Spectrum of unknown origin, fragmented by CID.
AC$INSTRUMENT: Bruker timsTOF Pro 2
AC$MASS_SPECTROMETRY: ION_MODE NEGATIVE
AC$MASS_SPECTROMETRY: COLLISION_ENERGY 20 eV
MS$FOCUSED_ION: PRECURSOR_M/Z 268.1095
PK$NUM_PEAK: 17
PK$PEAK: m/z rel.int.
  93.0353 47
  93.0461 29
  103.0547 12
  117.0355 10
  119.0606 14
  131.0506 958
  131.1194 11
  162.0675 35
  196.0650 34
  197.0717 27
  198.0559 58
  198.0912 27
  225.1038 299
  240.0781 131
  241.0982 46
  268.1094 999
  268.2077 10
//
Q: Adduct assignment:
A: [M-H]-
Q: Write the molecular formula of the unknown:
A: C15H15N3O2
Q: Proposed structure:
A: CCn1nccc1NC(=O)C1=Cc2ccccc2OC1
